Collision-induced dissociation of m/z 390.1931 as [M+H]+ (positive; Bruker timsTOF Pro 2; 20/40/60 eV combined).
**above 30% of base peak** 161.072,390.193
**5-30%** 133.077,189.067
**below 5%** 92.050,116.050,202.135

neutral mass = 389.1852
precursor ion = C22H24N5O2+
fragments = 189.067 C10H9N2O2+, 161.072 C9H9N2O+, 133.077 C8H9N2+
formula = C22H23N5O2
rdbe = 14
groups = amide; tertiary amine; nitrile; benzene ring; piperazine; imidazole
smiles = Cn1c(=O)n(CC(=O)N2CCN(Cc3ccc(C#N)cc3)CC2)c2ccccc21
